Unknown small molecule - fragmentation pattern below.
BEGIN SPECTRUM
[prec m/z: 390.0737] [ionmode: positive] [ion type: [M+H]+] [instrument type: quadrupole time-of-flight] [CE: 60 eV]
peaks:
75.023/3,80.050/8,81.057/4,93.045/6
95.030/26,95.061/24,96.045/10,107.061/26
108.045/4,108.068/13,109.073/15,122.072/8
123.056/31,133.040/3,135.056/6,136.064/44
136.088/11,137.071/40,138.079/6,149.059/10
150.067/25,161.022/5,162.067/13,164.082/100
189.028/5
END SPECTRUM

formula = C15H14F3N3O4S
groups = sulfonamide, benzene ring, pyrimidine, trifluoromethyl
name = 3-methyl-7-[4-(trifluoromethoxy)benzenesulfonyl]-3H,4H,5H,6H,7H,8H-pyrido[3,4-d]pyrimidin-4-one
smiles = Cn1cnc2c(c1=O)CCN(S(=O)(=O)c1ccc(OC(F)(F)F)cc1)C2
